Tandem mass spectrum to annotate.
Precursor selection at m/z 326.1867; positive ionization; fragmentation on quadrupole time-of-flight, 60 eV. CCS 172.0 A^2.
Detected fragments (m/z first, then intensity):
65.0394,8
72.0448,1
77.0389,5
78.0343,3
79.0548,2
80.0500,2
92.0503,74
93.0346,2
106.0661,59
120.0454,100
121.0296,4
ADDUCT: [M+H]+
FORMULA: C19H23N3O2
SMILES: CCN(CC)C(=O)c1ccc(NC(=O)CCc2ccncc2)cc1
